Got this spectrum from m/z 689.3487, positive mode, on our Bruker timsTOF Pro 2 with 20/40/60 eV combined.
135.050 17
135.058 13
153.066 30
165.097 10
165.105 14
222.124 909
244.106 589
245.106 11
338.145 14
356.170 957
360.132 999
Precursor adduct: [2M+Na]+
Q: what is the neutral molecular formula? C16H23N5O3
Which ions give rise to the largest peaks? 356.170 C16H23N5NaO3+; 244.106 C11H15N3NaO2+; 222.124 C11H16N3O2+; 153.066 C7H9N2O2+
Can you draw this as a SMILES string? C1CCC(c2noc(C(C)C)n2)N1Cc1cc(=O)n(C)c(=O)n1C
